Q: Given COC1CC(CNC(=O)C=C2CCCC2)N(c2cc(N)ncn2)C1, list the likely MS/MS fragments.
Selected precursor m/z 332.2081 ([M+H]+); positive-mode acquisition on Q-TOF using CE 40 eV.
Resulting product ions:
abundant (30-100%): 109.0655; 207.1250; 224.1518 | less abundant (5-30%): 79.0550; 81.0704; 135.0670; 175.0984; 180.1135
CCS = 186.9
